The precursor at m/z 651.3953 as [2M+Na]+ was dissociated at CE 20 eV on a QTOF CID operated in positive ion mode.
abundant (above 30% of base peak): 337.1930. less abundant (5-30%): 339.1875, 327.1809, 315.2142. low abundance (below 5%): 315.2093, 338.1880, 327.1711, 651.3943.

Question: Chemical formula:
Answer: C16H30N2O2S
